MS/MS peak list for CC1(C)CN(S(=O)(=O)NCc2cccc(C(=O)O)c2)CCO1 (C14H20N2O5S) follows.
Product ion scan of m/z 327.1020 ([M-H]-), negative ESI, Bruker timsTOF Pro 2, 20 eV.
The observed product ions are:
**minor (<5%)** 141.0011,230.0133
**intermediate (5-30%)** 168.0120 [C7H6NO2S-],327.1021 [C14H19N2O5S-],193.0651 [C6H13N2O3S-]
**dominant (>30%)** 212.0022 [C8H6NO4S-]
